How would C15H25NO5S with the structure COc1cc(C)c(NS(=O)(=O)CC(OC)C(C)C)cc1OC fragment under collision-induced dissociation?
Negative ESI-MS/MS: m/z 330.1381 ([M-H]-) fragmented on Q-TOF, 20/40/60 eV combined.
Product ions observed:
Abundant (above 30% of base peak): m/z 300.0915 315.1137 330.1392
Less abundant (5-30%): m/z 107.0360 107.0395 135.0329 135.0352 136.0397 136.0426 150.0570
Low abundance (below 5%): m/z 63.9621 64.9727 118.0305 165.0582 268.0656 301.1043
